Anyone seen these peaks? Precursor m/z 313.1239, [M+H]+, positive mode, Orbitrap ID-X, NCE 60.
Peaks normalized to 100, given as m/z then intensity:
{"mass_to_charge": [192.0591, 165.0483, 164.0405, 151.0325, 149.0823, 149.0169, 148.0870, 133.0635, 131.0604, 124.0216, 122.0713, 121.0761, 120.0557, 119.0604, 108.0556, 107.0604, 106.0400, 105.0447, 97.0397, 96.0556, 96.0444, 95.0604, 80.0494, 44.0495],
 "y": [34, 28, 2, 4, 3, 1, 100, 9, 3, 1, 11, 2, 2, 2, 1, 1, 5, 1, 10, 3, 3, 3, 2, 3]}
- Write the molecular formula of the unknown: C15H16N6S
- Substructures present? piperazine, thiophene, pyrimidine
- Best-matching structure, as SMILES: Cc1csc2c(N3CCN(c4ncccn4)CC3)ncnc12
